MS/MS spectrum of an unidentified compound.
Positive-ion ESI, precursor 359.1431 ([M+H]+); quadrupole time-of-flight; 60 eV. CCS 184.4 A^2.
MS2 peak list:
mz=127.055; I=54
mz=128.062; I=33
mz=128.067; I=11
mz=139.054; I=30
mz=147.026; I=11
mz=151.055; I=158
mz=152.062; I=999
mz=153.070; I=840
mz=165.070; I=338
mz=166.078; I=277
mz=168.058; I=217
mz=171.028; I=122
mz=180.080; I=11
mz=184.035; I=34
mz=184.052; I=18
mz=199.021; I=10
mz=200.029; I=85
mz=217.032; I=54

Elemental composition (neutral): C19H22N2O3S. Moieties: amide, sulfonamide, benzene ring. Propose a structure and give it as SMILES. NC(=O)CN(C1CCCC1)S(=O)(=O)c1ccccc1-c1ccccc1.
